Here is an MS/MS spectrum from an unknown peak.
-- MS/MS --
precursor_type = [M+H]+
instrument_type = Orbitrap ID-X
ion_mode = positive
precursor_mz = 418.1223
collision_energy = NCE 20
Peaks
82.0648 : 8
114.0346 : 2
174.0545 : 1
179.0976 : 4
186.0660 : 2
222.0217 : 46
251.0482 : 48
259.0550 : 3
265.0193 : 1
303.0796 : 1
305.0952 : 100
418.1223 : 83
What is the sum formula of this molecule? C20H20FN3O4S. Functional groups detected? sulfonamide; benzene ring; pyridine; pyrrolidine; aryl fluoride. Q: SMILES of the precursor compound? Cc1nc(-c2ccc(S(=O)(=O)N3CCC(COc4ccc(F)cn4)C3)cc2)co1.
